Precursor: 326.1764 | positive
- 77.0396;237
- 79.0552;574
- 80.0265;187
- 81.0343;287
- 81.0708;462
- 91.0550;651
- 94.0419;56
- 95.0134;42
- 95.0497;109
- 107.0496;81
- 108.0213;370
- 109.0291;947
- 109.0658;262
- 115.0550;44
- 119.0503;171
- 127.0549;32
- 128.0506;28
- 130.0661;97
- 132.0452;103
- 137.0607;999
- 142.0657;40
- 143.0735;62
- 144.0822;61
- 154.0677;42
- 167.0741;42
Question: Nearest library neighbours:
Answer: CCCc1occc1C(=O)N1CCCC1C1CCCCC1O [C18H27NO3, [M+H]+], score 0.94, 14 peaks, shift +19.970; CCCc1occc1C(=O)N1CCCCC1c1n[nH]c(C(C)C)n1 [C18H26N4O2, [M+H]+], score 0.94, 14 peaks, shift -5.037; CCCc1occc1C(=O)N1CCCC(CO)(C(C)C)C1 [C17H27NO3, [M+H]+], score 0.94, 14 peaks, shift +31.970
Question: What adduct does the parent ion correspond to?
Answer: [M+H]+
Question: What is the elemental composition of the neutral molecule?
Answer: C20H23NO3
Question: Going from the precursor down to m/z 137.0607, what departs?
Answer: C12H15NO
Question: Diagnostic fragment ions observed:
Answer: 77.0396 = phenyl
Question: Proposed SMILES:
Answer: CCCc1occc1C(=O)N1CC2(CCOCC2)c2ccccc21
Question: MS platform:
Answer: Bruker timsTOF Pro 2
Question: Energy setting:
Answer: 60 eV
